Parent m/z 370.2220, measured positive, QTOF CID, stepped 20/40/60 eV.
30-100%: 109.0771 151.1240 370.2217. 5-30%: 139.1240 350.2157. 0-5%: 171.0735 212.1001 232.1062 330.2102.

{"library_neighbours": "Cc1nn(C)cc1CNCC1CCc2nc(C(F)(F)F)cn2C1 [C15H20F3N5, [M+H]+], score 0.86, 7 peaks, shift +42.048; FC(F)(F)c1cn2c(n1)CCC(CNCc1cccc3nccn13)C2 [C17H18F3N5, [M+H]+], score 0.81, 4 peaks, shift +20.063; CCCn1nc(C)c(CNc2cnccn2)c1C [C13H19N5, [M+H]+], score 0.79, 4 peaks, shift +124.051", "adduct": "[M+H]+", "candidate_formulas": "C18H26F3N5 (+1.9 ppm), C15H33ClFN5S (+4.9 ppm), C14H31N3O8 (+9.8 ppm); 34 CHNOPSFCl formulas within 10 ppm", "formula": "C18H26F3N5", "fragments": "350.2157 C18H26F2N5+, 151.1240 C9H15N2+, 109.0771 C6H9N2+", "smiles": "CCCn1nc(C)c(CNCC2CCc3nc(C(F)(F)F)cn3C2)c1C"}
